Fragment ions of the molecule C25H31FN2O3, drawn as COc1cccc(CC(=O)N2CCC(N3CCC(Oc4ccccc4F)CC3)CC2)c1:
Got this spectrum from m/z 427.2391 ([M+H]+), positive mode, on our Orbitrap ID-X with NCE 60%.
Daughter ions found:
mz,intensity
208.114,3
196.113,2
162.091,10
161.060,2
124.112,9
121.065,24
84.080,100
67.054,3
56.049,29
55.054,18
42.034,3
